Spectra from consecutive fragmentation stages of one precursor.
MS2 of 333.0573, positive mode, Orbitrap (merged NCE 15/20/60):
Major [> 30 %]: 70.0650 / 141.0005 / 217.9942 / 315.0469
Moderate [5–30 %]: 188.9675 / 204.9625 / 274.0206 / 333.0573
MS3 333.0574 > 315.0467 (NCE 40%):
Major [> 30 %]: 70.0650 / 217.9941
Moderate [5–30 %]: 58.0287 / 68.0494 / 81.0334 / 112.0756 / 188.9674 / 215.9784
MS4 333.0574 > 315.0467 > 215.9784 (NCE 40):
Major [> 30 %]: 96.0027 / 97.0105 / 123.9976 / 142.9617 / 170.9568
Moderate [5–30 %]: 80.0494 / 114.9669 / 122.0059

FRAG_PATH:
C12H17N2O5S2+ -(H2O)-> C12H15N2O4S2+ -(C5H9NO)-> C7H6NO3S2+
1. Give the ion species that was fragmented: [M+H]+
2. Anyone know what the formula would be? C12H16N2O5S2
3. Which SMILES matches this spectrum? c1(S(=O)(=O)N2CCCC2C(=O)NC)c(C)csc1C(=O)O
